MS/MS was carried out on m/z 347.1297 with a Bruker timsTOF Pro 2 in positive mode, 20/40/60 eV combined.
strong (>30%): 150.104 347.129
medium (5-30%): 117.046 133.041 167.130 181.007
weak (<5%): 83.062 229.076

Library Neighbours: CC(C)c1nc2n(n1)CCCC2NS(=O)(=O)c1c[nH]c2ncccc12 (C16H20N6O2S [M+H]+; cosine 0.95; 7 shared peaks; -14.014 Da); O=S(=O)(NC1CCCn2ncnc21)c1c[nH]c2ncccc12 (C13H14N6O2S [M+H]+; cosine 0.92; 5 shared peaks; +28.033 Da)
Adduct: [M+H]+
Candidate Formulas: C14H22F4O3S (-0.4 ppm), C15H18N6O2S (+3.5 ppm), C14H28ClFO2S2 (+6.1 ppm), C15H21F2N2O3P (-9.7 ppm); 87 CHNOPSFCl formulas within 10 ppm
Formula: C15H18N6O2S
Fragments: 181.007 C7H5N2O2S+; 167.130 C8H15N4+; 150.104 C8H12N3+; 117.046 C7H5N2+
Smiles: c1(CC)nc2n(n1)CCCC2NS(=O)(=O)c1c[nH]c2ncccc12
